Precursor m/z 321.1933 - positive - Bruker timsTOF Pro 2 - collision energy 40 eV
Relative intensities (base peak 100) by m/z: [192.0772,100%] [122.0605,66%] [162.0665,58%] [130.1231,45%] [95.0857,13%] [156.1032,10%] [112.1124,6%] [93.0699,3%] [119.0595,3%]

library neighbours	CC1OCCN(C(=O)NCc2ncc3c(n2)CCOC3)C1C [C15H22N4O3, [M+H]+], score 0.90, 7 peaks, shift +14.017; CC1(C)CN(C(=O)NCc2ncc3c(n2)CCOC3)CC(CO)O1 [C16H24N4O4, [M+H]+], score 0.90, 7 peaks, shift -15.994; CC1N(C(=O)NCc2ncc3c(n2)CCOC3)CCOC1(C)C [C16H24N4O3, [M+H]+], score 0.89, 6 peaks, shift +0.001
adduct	[M+H]+
candidate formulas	C9H24N10OS (+1.6 ppm), C15H29ClN2O3 (-2.0 ppm), C16H24N4O3 (+3.7 ppm), C11H22F2N8O (-7.6 ppm), C11H24F4N4O2 (+7.8 ppm); 20 CHNOPSFCl formulas within 10 ppm
formula	C16H24N4O3
rdbe	7
smiles	CC1CN(C(=O)NCc2ncc3c(n2)CCOC3)CC1(C)CO
name	3-(hydroxymethyl)-3,4-dimethyl-N-({5H,7H,8H-pyrano[4,3-d]pyrimidin-2-yl}methyl)pyrrolidine-1-carboxamide
